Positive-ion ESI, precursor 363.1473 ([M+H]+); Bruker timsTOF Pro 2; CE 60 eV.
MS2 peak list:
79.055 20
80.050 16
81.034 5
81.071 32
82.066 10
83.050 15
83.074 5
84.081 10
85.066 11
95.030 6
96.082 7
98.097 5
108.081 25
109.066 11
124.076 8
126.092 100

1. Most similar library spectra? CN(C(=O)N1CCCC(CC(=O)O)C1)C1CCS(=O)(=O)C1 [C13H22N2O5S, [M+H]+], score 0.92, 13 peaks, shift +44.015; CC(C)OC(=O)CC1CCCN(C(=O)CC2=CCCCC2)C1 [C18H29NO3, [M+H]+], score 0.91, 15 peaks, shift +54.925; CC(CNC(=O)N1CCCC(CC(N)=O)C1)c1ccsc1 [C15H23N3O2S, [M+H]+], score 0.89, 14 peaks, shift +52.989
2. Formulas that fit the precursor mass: C12H22F4N4O2S (+0.2 ppm), C17H19FN4O4 (+2.7 ppm), C22H19FN2O2 (-8.4 ppm); 95 CHNOPSFCl formulas within 10 ppm
3. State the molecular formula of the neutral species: C17H19FN4O4
4. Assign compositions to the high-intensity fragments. 126.092 C7H12NO+; 108.081 C7H10N+; 85.066 C5H9O+; 83.050 C5H7O+; 81.071 C6H9+
5. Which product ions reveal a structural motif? 84.081 = tetrahydropyridinium (piperidine type)
6. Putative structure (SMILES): O=C(O)CC1CCCN(C(=O)NCc2nc(-c3cccc(F)c3)no2)C1
7. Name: 2-[1-({[3-(3-fluorophenyl)-1,2,4-oxadiazol-5-yl]methyl}carbamoyl)piperidin-3-yl]acetic acid
